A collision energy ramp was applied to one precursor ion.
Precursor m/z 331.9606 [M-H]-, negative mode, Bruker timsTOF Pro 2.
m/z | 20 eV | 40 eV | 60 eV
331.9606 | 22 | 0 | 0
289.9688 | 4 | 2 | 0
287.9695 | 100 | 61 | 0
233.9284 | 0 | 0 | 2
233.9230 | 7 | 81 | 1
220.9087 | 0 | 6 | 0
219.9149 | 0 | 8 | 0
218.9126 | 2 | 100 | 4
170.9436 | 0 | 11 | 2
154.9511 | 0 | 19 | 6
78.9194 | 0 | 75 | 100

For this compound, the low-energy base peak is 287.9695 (C10H11BrNO2S-) and the high-energy base peak is 78.9194 (Br-).
Formula	C11H12BrNO4S
Smiles	N1(S(=O)(=O)c2ccc(Br)cc2)CCC(C(=O)O)C1
